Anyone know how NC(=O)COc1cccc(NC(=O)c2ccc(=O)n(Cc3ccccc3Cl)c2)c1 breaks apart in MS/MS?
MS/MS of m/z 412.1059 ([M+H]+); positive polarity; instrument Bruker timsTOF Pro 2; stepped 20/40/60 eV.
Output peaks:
mz: [89.039,94.029,99.000,125.016,177.054,355.085,412.105]
i: [7,3,2,100,3,5,26]
